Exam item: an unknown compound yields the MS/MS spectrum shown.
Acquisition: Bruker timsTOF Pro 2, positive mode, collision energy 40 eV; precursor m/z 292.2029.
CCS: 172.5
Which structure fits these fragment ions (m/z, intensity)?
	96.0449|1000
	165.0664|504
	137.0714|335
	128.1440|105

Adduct [M+H]+ -> M = 292.2029 - 1.0073 = 291.1956 Da
Of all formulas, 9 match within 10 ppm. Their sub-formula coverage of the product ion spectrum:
C9H25N9S +0.9 ppm, 83%
C16H25N3O2 +3.3 ppm, 100%
C9H22FN9O +8.5 ppm, 83%
C11H23F2N7 -9.2 ppm, 57%
Final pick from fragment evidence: C16H25N3O2, at +3.3 ppm, RDBE 6.
With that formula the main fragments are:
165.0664 C8H9N2O2+, loss of C8H17N
137.0714 C7H9N2O+, loss of C9H17NO
128.1440 C8H18N+, loss of C8H8N2O2
96.0449 C5H6NO+, loss of C11H20N2O
Suggested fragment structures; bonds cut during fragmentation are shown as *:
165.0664 *C(=O)Cc1c(C)nc(C)[nH]c1=O
137.0714 *Cc1c(C)nc(C)[nH]c1=O
128.1440 *N(CCC(C)C)C1CC1
These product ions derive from O=C(Cc1c(C)nc(C)[nH]c1=O)N(CCC(C)C)C1CC1, molecular formula C16H25N3O2.
